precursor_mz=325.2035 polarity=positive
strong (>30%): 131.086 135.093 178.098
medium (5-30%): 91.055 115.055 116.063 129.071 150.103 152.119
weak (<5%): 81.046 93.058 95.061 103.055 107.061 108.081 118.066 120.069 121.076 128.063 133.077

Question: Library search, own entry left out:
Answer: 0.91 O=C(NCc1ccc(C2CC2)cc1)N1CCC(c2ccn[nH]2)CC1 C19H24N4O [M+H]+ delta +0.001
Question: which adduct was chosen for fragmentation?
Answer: [M+H]+
Question: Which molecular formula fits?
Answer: C19H24N4O
Question: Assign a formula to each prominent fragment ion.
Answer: 178.098 C9H12N3O+; 152.119 C8H14N3+; 135.093 C8H11N2+; 131.086 C10H11+; 129.071 C10H9+; 116.063 C9H8+; 115.055 C9H7+; 91.055 C7H7+
Question: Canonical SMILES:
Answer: O=C(NCc1ccc(C2CC2)cc1)N1CCC(c2c[nH]cn2)CC1
Question: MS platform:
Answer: Bruker timsTOF Pro 2
Question: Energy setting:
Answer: 40 eV
Question: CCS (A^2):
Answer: 174.3
